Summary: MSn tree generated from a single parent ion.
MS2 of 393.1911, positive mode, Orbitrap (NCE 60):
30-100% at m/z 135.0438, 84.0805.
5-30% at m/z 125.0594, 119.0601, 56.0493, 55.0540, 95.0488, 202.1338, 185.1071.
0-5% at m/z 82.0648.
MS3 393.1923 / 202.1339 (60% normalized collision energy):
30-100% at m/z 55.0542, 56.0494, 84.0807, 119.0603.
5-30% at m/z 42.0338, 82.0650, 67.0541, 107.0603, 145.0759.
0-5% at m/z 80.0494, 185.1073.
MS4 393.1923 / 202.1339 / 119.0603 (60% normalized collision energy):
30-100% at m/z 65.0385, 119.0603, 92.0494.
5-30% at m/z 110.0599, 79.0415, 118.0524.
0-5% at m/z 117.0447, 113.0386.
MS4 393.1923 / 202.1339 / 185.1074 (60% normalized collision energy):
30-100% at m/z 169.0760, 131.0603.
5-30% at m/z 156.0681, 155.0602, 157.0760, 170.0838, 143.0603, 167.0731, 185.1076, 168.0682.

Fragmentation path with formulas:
C22H25N4O3+, minus C10H9NO3 gives C12H16N3+, minus C5H9N gives C7H7N2+
C22H25N4O3+, minus C10H9NO3 gives C12H16N3+, minus H3N gives C12H13N2+
Which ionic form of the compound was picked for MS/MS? [M+H]+
Formula: C22H24N4O3
What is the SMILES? c1(C2CCN(C(=O)CNC(=O)c3cccc(OC)c3)CC2)c[nH]c2ncccc12
